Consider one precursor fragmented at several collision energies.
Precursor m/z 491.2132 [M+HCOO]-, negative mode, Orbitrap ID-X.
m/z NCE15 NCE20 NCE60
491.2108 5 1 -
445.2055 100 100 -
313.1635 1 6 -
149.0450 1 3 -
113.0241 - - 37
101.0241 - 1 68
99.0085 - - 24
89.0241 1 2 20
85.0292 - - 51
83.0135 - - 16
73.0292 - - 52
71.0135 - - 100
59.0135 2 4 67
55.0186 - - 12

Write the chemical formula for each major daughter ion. 113.0241 C5H5O3-, 101.0241 C4H5O3-, 99.0085 C4H3O3-, 89.0241 C3H5O3-, 85.0292 C4H5O2-, 83.0135 C4H3O2-, 73.0292 C3H5O2-, 71.0135 C3H3O2-. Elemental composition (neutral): C21H34O10. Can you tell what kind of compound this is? Terpene glycosides. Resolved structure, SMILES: CC1(C)C2CC=C(COC3OC(COC4OCC(O)(CO)C4O)C(O)C(O)C3O)C1C2.
